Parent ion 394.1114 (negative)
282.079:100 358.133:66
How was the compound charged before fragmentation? [M+Cl]-. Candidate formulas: C15H15F2N9 (+0.4 ppm), C17H21N5O2S (+1.1 ppm), C14H22FN5O3S (-2.1 ppm), C16H23ClFN3O3 (+2.2 ppm), C14H25ClF3N3S (+2.8 ppm); 32 CHNOPSFCl formulas within 5 ppm. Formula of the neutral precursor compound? C17H21N5O2S. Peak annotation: 358.133 C17H20N5O2S-. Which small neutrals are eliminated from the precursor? ClH (hydrogen chloride) to 358.133. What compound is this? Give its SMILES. O=S(=O)(c1cccc(C(C)Nc2nccn3nc(C)cc23)c1)N(C)C. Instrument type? Orbitrap ID-X. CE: NCE 20.
